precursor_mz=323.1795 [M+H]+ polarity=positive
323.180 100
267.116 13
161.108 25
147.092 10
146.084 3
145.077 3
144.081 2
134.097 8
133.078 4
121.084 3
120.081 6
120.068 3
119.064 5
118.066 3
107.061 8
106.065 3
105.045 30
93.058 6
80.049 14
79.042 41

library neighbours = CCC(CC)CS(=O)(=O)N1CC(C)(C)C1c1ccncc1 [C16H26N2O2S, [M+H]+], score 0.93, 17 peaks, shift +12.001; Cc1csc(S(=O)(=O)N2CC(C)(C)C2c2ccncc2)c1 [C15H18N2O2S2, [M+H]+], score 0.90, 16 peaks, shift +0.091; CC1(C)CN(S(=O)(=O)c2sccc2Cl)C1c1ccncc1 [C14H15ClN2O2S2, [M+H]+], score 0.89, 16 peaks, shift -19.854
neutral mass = 322.1715
formula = C17H26N2O2S
fragments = 267.116 C13H19N2O2S+, 161.108 C10H13N2+, 147.092 C9H11N2+, 134.097 C9H12N+, 107.061 C6H7N2+, 105.045 C6H5N2+, 80.049 C5H6N+, 79.042 C5H5N+
groups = sulfonamide, pyridine
smiles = CC1(C)CN(S(=O)(=O)CCC2CCCC2)C1c1ccncc1
instrument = Bruker timsTOF Pro 2
collision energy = 20/40/60 eV combined
ccs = 187.1
